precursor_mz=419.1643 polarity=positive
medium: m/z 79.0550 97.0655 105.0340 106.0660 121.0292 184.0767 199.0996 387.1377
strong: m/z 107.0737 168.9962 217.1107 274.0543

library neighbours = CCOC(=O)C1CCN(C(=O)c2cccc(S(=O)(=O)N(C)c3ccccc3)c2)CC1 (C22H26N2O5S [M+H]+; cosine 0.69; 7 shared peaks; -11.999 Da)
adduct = [M+H]+
formula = C21H26N2O5S
fragments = 387.1377 C20H23N2O4S+, 274.0543 C14H12NO3S+, 217.1107 C13H15NO2+, 168.9962 C7H5O3S+, 107.0737 C7H9N+
neutral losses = CH4O (methanol) to 387.1377
groups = amide, methoxy, aniline nitrogen, sulfonamide, benzene ring
smiles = COCC(NC(=O)c1cccc(S(=O)(=O)N(C)c2ccccc2)c1)C1CCCO1
instrument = Bruker timsTOF Pro 2
collision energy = 40 eV
ccs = 194.8
